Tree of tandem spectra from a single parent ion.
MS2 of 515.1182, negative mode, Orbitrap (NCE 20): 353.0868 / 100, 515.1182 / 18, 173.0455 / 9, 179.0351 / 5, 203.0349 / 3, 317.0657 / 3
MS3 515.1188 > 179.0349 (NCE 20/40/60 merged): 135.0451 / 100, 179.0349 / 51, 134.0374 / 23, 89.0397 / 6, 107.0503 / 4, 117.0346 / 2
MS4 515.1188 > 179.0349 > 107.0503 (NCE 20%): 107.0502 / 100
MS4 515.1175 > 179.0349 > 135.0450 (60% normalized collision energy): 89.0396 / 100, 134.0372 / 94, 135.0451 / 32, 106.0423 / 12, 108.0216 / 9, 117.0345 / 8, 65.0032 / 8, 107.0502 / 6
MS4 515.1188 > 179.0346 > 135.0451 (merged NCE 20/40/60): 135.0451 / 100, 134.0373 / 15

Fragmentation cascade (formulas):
C25H23O12- -(C16H16O8)-> C9H7O4- -(C2O3)-> C7H7O-
C25H23O12- -(C16H16O8)-> C9H7O4- -(CO2)-> C8H7O2-
C25H23O12- -(C16H16O8)-> C9H7O4- -(CO2)-> C8H7O2-
ADDUCT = [M-H]-
FORMULA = C25H24O12
CLASS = Organic oxygen compounds > Organooxygen compounds > Alcohols and polyols
NP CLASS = Shikimates and Phenylpropanoids > Phenylpropanoids (C6-C3)
SMILES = O=C(C=Cc1ccc(O)c(O)c1)OC1CC(O)(C(=O)O)CC(O)C1OC(=O)C=Cc1ccc(O)c(O)c1
